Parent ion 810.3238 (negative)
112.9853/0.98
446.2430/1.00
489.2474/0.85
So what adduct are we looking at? [M+Cl]-
Monoisotopic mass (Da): 775.3550
Anyone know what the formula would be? C40H53N7O5S2
Based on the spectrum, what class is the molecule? Carboxylic acids and derivatives / Amino acids, peptides, and analogues
Predicted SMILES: CC(C)c1nc(CN(C)C(=O)NC(CCN2CCOCC2)C(=O)NC(CCC(Cc2ccccc2)NC(=O)OCc2cncs2)Cc2ccccc2)cs1
Which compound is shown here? Cobicistat
MS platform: Orbitrap ID-X
Which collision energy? 30% (normalized)
